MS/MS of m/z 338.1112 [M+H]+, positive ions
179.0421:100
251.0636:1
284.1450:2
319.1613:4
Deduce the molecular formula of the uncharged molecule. C16H14F3N3O2. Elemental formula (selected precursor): C16H15F3N3O2+. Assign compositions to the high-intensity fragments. 179.0421 C6H6F3N2O+. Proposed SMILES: O=C(NCC1Cc2ccccc21)Nc1cc(C(F)(F)F)c[nH]c1=O. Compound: 3-({bicyclo[4.2.0]octa-1,3,5-trien-7-yl}methyl)-1-[2-oxo-5-(trifluoromethyl)-1,2-dihydropyridin-3-yl]urea. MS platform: Bruker timsTOF Pro 2. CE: 20 eV. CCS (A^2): 242.2.
